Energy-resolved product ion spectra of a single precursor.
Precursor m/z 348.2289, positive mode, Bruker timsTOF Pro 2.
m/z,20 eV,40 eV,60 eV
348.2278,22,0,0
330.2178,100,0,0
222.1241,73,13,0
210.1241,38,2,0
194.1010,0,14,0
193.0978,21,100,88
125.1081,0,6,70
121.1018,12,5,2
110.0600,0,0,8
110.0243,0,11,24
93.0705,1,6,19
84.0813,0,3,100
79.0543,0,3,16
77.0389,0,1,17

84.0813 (C5H10N+) becomes the base peak at high energy, while 330.2178 (C19H28N3O2+) holds that role at low energy.
ADDUCT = [M+H]+
FRAGMENTS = 330.2178 C19H28N3O2+, 222.1241 C11H16N3O2+, 210.1241 C10H16N3O2+, 193.0978 C10H13N2O2+, 125.1081 C7H13N2+, 121.1018 C9H13+, 93.0705 C7H9+, 84.0813 C5H10N+
FORMULA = C19H29N3O3
SMILES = Cc1nc(C(C)(C)C)[nH]c(=O)c1C(=O)N1CCC2(O)CCCCC2C1
